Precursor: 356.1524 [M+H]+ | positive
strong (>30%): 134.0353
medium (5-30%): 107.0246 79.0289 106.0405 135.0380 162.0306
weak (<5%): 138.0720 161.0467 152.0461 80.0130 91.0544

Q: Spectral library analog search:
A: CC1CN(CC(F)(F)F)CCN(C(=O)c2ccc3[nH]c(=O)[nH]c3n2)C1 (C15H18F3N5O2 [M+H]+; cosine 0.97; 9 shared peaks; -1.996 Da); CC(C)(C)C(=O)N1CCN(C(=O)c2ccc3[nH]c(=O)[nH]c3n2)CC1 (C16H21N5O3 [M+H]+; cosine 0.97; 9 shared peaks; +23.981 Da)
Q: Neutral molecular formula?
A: C18H18FN5O2
Q: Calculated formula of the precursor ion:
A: C18H19FN5O2+
Q: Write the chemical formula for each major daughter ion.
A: 162.0306 C7H4N3O2+, 138.0720 C8H9FN+, 134.0353 C6H4N3O+, 106.0405 C5H4N3+
Q: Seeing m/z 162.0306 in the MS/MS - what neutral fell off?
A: C11H15FN2
Q: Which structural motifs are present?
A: amide, aniline nitrogen, benzene ring, pyridine, piperazine, imidazole, aryl fluoride
Q: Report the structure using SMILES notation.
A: CC1CN(C(=O)c2ccc3[nH]c(=O)[nH]c3n2)CCN1c1ccccc1F
Q: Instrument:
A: Bruker timsTOF Pro 2
Q: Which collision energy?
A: 60 eV
Q: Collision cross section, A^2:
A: 187.4
